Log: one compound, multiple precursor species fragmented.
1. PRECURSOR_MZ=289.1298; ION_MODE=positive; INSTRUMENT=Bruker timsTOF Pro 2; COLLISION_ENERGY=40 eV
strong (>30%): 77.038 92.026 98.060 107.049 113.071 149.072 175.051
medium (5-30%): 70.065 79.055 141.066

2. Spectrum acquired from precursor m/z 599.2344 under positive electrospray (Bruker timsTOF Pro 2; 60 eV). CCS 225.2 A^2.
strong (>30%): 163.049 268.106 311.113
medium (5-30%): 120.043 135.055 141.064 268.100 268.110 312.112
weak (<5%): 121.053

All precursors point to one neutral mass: 288.1225 from 289.1298 as [M+H]+, 288.1226 from 599.2344 as [2M+Na]+.
{"formula": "C14H16N4O3", "fragments": "from the [2M+Na]+ precursor, 268.106 C13H15N3NaO2+; 163.049 C8H7N2O2+; 135.055 C7H7N2O+; 120.043 C5H7NNaO+", "smiles": "COc1cccc(-c2noc(NC3CCN(C)C3=O)n2)c1"}
